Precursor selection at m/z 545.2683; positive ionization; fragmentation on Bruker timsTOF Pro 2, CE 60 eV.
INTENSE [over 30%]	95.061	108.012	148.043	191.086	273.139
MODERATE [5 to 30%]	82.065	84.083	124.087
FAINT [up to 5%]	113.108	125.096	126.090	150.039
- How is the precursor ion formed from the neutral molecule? [2M+H]+
- Which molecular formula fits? C11H20N4O2S
- Which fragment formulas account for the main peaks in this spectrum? 148.043 C5H10NO2S+, 124.087 C6H10N3+, 108.012 C2H6NO2S+, 95.061 C5H7N2+, 82.065 C5H8N+
- Candidate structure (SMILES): CC1CCN(S(=O)(=O)N(C)Cc2cnn(C)c2)C1
